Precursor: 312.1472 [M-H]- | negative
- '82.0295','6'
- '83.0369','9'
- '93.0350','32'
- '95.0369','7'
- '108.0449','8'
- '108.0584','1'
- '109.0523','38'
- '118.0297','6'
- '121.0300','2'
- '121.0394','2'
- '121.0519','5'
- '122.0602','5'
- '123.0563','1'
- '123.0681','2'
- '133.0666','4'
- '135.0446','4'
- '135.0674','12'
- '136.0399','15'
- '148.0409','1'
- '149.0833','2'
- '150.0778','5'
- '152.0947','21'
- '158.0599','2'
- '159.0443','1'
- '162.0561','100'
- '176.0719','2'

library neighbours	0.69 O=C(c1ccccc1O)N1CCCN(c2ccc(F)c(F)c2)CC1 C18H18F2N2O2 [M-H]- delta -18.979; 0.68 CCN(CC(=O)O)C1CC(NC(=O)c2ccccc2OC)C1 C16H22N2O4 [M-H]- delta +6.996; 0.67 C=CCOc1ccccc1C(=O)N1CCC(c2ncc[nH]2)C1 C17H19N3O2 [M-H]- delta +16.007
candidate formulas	C8H21ClFN9O (+1.0 ppm), C16H19N5O2 (+1.9 ppm), C14H24N3O3P (-3.4 ppm), C16H27NOS2 (+3.4 ppm); 28 CHNOPSFCl formulas within 10 ppm
formula	C16H19N5O2
smiles	C=CCOc1ccccc1C(=O)N1CCN(c2nc[nH]n2)CC1
instrument	Bruker timsTOF Pro 2
collision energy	40 eV
ccs	179.6
